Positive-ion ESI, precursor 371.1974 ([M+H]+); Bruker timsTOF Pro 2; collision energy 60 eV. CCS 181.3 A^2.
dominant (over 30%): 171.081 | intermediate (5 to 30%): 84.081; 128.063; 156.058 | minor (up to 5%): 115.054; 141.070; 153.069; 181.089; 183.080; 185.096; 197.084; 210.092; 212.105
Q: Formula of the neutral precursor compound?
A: C21H26N2O4
Q: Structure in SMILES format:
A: COc1ccc2cccc(CC(=O)N3CCC(N(C)CC(=O)O)CC3)c2c1
